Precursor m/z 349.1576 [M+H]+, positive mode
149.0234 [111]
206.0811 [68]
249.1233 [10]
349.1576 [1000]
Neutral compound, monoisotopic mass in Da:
348.1508
Which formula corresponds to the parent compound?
C18H24N2O3S
Product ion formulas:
206.0811 C11H12NO3+, 149.0234 C8H5O3+
Assigned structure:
O=C(c1ccc2c(c1)OCO2)N1CCCN(C2CCSCC2)CC1
MS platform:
Orbitrap ID-X
CE:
NCE 20%
